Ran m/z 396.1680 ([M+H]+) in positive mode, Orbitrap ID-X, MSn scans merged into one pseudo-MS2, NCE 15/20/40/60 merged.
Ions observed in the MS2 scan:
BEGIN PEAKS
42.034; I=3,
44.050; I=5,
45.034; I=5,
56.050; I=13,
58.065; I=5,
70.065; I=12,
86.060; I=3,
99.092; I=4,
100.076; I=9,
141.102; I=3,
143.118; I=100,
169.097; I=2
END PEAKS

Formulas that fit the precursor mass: C14H27Cl2N7O2 (+1.0 ppm), C19H26ClN3O4 (-1.2 ppm), C19H29Cl2F2NO (+3.3 ppm); 48 CHNOPSFCl formulas within 5 ppm
Which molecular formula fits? C19H26ClN3O4
Molecular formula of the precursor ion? C19H27ClN3O4+
Which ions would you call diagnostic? 100.076 = methylene-morpholinium
2D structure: O=C(Nc1cc(Cl)ccc1OCC1CCCO1)N1CCN2CCOCC2C1
